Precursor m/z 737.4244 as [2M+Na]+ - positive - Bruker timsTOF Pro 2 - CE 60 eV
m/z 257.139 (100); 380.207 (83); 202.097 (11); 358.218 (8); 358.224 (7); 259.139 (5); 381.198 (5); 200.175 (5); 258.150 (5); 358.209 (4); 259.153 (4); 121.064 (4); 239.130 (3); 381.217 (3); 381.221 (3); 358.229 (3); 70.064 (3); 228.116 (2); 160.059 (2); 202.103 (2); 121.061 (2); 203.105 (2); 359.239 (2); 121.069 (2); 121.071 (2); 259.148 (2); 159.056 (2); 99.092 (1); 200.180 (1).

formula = C19H27N5O2
rdbe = 9
smiles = CCN(CC)C(=O)CN1CCN(C(=O)c2n[nH]c3ccc(C)cc23)CC1
